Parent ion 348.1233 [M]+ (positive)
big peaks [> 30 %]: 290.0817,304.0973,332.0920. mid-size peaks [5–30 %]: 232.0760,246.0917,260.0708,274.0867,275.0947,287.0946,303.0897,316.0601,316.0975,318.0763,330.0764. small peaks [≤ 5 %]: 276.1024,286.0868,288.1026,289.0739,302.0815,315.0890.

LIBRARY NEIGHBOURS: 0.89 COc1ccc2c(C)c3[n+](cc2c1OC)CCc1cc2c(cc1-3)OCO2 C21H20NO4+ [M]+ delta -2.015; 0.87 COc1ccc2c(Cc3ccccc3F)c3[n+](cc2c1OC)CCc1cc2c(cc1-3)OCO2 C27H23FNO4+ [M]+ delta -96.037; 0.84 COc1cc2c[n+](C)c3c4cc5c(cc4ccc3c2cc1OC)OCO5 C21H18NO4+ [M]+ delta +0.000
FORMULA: C21H18NO4+
PRECURSOR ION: C21H18NO4+
FRAGMENTS: 332.0920 C20H14NO4+, 318.0763 C19H12NO4+, 316.0975 C20H14NO3+, 304.0973 C19H14NO3+, 303.0897 C19H13NO3+, 290.0817 C18H12NO3+, 287.0946 C19H13NO2+, 275.0947 C18H13NO2+
NEUTRAL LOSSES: CH4O (methanol) to 316.0975
CLASS: Alkaloids and derivatives > Benzophenanthridine alkaloids > Quaternary benzophenanthridine alkaloids
NP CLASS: Alkaloids; Tyrosine alkaloids
SMILES: COc1ccc2c(c[n+](C)c3c4cc5c(cc4ccc23)OCO5)c1OC
NAME: chelerythrine
REPORTED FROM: Sanguinaria canadensis, Eschscholzia californica and 41 more
INSTRUMENT: Orbitrap ID-X
COLLISION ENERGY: NCE 60
